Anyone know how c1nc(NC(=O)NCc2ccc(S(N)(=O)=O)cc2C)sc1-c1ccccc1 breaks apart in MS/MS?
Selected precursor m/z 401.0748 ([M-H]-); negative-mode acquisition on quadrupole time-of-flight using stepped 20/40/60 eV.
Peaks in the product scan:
175.034 61
185.040 14
199.056 54
225.034 100
358.074 10
401.072 61
Collision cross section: 220.1
